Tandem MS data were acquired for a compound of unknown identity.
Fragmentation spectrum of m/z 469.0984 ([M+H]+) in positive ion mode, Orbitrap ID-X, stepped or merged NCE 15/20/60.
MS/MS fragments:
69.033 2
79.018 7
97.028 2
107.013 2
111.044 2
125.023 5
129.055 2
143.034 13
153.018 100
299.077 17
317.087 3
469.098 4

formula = C20H20O13
class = Benzoic acids and derivatives
smiles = O=C(OCC1OCC(OC(=O)c2cc(O)c(O)c(O)c2)C(O)C1O)c1cc(O)c(O)c(O)c1
name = Ginnalin a
main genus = Acer
